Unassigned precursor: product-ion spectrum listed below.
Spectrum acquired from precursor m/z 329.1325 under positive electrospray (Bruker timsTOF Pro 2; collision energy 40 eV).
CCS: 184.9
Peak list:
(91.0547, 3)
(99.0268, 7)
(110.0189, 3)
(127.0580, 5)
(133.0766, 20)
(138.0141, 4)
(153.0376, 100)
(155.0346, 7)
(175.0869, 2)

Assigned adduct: [M+H]+. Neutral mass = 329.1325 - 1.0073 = 328.1252 Da.
Taking C18H20N2O2S from the 60 candidates at 10 ppm (+2.1 ppm error, RDBE 10).
Identify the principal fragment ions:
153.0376 C8H9OS+, loss of C10H12N2O
138.0141 C7H6OS+, loss of C11H15N2O
133.0766 C8H9N2+, loss of C10H12O2S
127.0580 C7H11S+, loss of C11H10N2O2
99.0268 C5H7S+, loss of C13H14N2O2
91.0547 C7H7+, loss of C11H14N2O2S; benzyl/tropylium
Solution: N-(1-acetyl-2,3-dihydro-1H-indol-5-yl)-5-ethyl-4-methylthiophene-2-carboxamide (C18H20N2O2S), SMILES CCc1sc(C(=O)Nc2ccc3c(c2)CCN3C(C)=O)cc1C.
